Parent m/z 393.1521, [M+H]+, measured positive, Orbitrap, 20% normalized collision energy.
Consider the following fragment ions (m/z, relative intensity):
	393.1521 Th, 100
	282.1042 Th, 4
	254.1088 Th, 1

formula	C22H18F2N4O
fragments	282.1042 C16H13FN3O+
smiles	N#Cc1cnc2ccc(F)cc2c1N1CCC(C(=O)Nc2ccc(F)cc2)CC1
name	1-(3-cyano-6-fluoroquinolin-4-yl)-N-(4-fluorophenyl)piperidine-4-carboxamide
